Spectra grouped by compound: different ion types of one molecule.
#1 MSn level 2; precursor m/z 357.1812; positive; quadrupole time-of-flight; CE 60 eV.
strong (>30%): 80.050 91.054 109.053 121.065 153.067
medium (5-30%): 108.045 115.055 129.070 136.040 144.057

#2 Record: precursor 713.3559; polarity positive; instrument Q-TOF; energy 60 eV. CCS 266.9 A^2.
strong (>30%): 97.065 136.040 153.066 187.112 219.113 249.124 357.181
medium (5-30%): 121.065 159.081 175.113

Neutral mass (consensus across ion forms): 356.1739 from 357.1812 as [M+H]+; 356.1743 from 713.3559 as [2M+H]+
Empirical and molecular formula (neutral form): C20H24N2O4
Which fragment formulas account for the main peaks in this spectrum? from the [M+H]+ precursor, 153.067 C7H9N2O2+; 121.065 C8H9O+; 109.053 C6H7NO+; 91.054 C7H7+; 80.050 C5H6N+
Identify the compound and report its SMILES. COc1ccccc1C1(CNC(=O)c2ccn(C)c(=O)c2)CCOCC1
